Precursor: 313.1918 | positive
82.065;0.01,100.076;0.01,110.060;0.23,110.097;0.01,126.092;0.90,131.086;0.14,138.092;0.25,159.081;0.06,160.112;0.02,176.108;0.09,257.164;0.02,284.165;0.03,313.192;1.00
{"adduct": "[M+H]+", "formula": "C19H24N2O2", "fragments": "138.092 C8H12NO+, 126.092 C7H12NO+, 110.060 C6H8NO+", "groups": "amide, benzene ring", "smiles": "CCc1noc(CC)c1CNC(=O)C1CCc2ccccc2C1", "instrument": "Bruker timsTOF Pro 2", "collision_energy": "20 eV", "ccs": "172.6"}
